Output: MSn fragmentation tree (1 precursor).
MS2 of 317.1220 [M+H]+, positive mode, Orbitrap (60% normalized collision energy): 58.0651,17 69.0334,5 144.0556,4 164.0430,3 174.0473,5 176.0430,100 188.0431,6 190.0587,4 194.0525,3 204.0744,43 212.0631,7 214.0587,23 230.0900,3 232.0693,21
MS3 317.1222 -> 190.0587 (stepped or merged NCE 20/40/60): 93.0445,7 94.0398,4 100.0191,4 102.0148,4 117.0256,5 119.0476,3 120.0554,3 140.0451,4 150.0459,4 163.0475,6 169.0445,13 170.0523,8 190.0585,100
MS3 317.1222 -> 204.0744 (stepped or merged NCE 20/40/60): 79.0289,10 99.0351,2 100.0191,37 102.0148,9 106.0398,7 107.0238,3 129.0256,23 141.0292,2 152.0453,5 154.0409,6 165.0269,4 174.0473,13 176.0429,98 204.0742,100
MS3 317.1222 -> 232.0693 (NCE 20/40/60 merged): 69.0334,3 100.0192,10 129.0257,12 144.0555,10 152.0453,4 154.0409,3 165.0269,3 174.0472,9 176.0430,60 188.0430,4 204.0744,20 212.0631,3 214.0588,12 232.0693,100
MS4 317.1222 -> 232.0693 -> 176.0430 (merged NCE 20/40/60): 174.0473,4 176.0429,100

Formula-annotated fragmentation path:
C13H16F3N4O2+ -(C6H9NO2)-> C7H7F3N3+
C13H16F3N4O2+ -(C5H7NO2)-> C8H9F3N3+
C13H16F3N4O2+ -(C4H7NO)-> C9H9F3N3O+ -(C3H4O)-> C6H5F3N3+
Q: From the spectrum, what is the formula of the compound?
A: C13H15F3N4O2
Q: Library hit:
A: N-cyclopropyl-4-[4-(trifluoromethyl)pyrimidin-2-yl]morpholine-2-carboxamide
Q: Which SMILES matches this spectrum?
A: O=C(NC1CC1)C1CN(c2nccc(C(F)(F)F)n2)CCO1
